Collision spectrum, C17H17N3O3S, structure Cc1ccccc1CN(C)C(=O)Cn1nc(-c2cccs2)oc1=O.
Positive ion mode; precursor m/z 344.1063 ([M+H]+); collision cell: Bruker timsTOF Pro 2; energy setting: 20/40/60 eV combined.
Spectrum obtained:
pk 105.071 100 <C8H9+> | pk 103.055 6 <C8H7+> | pk 79.055 6 <C6H7+> | pk 77.039 6 <C6H5+>.
